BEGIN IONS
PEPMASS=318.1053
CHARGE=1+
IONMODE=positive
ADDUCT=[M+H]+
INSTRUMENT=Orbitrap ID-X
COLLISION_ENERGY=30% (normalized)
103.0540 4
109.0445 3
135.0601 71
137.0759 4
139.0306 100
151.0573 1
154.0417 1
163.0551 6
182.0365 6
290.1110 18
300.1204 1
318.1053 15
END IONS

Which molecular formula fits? C18H17ClFNO
Putative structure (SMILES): O=C(NCCc1ccc(Cl)cc1)C1(c2ccc(F)cc2)CC1
